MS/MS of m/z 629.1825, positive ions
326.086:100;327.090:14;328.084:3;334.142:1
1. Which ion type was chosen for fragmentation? [2M+Na]+
2. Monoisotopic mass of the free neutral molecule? 303.0963
3. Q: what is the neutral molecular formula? C13H21NO3S2
4. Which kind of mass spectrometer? Bruker timsTOF Pro 2
5. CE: 40 eV
6. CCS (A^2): 244.0
